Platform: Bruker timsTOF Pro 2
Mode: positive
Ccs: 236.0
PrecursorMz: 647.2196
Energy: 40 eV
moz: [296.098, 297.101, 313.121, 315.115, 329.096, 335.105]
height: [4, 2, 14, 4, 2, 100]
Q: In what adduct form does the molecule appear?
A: [2M+Na]+
Q: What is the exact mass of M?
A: 312.1144
Q: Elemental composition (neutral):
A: C14H20N2O4S
Q: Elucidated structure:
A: NS(=O)(=O)c1ccc(OCC(=O)N2CCCCCC2)cc1
